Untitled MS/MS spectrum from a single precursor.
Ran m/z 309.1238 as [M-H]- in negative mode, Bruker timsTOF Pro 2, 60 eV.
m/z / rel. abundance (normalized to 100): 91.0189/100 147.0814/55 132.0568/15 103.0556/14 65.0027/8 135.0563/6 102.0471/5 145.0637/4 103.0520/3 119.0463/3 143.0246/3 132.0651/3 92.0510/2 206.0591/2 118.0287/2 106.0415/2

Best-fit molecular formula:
C18H18N2O3
Report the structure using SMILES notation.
CC1Oc2c(C(=O)Nc3cccc(C(N)=O)c3)cccc2C1C
